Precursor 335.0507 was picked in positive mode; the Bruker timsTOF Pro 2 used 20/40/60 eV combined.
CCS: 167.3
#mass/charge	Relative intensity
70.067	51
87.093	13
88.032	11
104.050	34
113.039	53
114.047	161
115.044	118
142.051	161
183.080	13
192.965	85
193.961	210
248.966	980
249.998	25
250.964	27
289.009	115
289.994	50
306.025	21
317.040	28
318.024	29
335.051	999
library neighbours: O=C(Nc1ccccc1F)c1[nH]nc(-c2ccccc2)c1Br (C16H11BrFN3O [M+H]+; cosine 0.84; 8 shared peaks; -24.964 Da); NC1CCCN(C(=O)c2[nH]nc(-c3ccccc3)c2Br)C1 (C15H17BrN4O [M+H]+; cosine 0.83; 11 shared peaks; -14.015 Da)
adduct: [M+H]+
formula: C14H15BrN4O
precursor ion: C14H16BrN4O+
fragments: 289.994 C12H9BrN3O+; 289.009 C12H10BrN4+; 248.966 C10H6BrN2O+; 142.051 C9H6N2+; 70.067 C4H8N+
diagnostic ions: 70.067 = pyrrolinium (proline/pyrrolidine immonium)
rdbe: 9
smiles: NC1CCN(C(=O)c2[nH]nc(-c3ccccc3)c2Br)C1
